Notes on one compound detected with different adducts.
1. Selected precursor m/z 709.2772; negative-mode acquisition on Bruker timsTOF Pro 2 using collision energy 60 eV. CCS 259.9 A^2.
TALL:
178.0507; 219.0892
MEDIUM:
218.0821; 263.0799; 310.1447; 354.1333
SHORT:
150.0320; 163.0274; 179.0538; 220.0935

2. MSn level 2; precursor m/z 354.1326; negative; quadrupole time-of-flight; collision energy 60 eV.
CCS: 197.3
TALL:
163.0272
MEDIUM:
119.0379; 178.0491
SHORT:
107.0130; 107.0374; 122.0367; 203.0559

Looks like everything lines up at 355.1422 from 709.2772 as [2M-H]-, 355.1399 from 354.1326 as [M-H]- neutral.
formula: C20H21NO5
fragments: from the [M-H]- precursor, 178.0491 C9H8NO3-, 163.0272 C8H5NO3-, 119.0379 C7H5NO-, 107.0374 C6H5NO-
smiles: COc1cc(C(=O)N2CCC(C(=O)O)C2)ccc1OCc1ccccc1
